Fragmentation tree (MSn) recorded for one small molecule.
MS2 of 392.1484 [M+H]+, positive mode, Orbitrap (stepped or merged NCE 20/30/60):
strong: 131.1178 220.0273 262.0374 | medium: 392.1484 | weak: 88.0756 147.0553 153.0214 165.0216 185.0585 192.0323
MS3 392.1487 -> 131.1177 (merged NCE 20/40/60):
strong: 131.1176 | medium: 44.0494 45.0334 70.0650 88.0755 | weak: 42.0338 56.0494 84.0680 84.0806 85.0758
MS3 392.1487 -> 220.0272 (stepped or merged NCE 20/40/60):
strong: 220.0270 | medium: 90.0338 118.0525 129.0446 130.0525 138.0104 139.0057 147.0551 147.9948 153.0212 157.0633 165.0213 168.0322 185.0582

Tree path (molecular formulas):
C18H23ClN5O3+ -(C12H8ClN3O2)-> C6H15N2O+
C18H23ClN5O3+ -(C8H16N2O2)-> C10H7ClN3O+
1. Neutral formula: C18H22ClN5O3
2. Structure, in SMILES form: N1(C(=O)c2cnn(-c3ccccc3Cl)c2NC(C)=O)CCN(CCO)CC1
